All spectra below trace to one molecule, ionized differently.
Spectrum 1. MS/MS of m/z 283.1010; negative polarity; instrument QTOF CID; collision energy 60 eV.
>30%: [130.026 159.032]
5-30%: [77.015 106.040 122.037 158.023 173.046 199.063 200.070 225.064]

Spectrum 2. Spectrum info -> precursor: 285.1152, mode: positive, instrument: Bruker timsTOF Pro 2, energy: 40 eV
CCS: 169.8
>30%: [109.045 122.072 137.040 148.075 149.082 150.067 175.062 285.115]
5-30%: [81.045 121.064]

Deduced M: 284.1083 from 283.1010 as [M-H]-, 284.1079 from 285.1152 as [M+H]+.
- Assigned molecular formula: C15H13FN4O
- Annotate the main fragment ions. from the [M-H]- precursor, 173.046 C8H5N4O-; 159.032 C7H3N4O-; 158.023 C7H2N4O-
- Tentative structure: Cc1nc2ccc(NC(=O)c3ccc(F)c(C)c3)cn2n1
